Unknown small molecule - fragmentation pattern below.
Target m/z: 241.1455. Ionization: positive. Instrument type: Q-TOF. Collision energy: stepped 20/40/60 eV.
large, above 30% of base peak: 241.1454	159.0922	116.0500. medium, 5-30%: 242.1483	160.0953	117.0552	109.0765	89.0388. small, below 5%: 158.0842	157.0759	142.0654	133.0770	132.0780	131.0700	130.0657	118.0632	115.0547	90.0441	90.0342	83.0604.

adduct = [M+H]+
neutral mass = 240.1375
precursor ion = C14H17N4+
fragments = 159.0922 C10H11N2+; 130.0657 C9H8N+; 116.0500 C8H6N+; 109.0765 C6H9N2+; 89.0388 C7H5+
formula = C14H16N4
rdbe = 9
groups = secondary amine; nitrile; benzene ring; pyrazole
smiles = Cc1cnn(CCNCc2ccccc2C#N)c1
